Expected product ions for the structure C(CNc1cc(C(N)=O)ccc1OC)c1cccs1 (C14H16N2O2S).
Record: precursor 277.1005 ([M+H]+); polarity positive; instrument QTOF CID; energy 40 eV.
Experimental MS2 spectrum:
**big peaks (over 30%)** 111.027 [C6H7S+] 163.051 [C8H7N2O2+] 164.059 [C8H8N2O2+] 179.082 [C9H11N2O2+]
**mid-size peaks (5 to 30%)** 67.055 77.040 [C6H5+]
**small peaks (up to 5%)** 85.012 [C4H5S+] 106.066 [C7H8N+] 108.082 [C7H10N+] 134.061 [C8H8NO+] 148.040 [C8H6NO2+]
